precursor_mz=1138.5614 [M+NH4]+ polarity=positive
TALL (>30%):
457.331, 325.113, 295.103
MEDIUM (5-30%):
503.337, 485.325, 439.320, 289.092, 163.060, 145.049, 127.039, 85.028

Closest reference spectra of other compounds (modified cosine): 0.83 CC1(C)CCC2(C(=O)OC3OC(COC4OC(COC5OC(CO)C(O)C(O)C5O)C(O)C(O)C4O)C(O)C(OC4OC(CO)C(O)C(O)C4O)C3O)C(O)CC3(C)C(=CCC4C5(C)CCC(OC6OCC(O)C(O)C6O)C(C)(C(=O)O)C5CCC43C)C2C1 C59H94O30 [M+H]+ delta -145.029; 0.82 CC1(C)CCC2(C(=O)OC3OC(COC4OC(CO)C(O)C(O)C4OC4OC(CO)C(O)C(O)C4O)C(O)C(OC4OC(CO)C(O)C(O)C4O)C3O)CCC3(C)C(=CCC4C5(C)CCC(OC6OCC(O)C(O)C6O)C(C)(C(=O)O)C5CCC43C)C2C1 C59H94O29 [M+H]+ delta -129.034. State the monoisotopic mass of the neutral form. 1120.5302. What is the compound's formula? C53H84O25. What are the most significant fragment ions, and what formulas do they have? 163.060 C6H11O5+; 145.049 C6H9O4+; 127.039 C6H7O3+; 85.028 C4H5O2+. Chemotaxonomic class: Prenol lipids / Terpene glycosides. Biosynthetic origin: Terpenoids / Triterpenoids. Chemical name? Saponarioside G. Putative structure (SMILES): CC1(C)CCC2(C(=O)OC3OC(COC4OC(CO)C(O)C(O)C4O)C(O)C(OC4OC(CO)C(O)C(O)C4O)C3O)C(O)CC3(C)C(=CCC4C5(C)CCC(OC6OCC(O)C(O)C6O)C(C)(C(=O)O)C5CCC43C)C2C1. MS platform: Orbitrap ID-X. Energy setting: 15% (normalized).
